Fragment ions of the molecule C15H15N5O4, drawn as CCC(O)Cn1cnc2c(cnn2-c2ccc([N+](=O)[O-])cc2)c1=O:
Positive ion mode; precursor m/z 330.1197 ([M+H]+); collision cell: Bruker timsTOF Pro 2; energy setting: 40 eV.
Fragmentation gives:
major, 30-100%: 212.0704, 258.0634
moderate, 5-30%: 157.0642, 194.0601, 211.0627, 241.0601, 284.1274
minor, 0-5%: 185.0583
